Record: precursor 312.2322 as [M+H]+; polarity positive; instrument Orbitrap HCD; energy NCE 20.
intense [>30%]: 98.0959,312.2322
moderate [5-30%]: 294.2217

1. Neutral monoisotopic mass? 311.2249
2. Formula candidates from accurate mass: C21H29NO (0.0 ppm), C13H31ClFN5 (-0.9 ppm), C16H29F4N (+4.2 ppm); 6 CHNOPSFCl formulas within 5 ppm
3. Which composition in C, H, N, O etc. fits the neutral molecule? C21H29NO
4. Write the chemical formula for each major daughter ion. 294.2217 C21H28N+, 98.0959 C6H12N+
5. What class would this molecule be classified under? Organonitrogen compounds / Amines
6. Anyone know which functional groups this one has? alcohol; tertiary amine; benzene ring; piperidine
7. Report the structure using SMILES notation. OC(CCN1CCCCC1)(c1ccccc1)C1CC2C=CC1C2
8. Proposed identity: biperiden
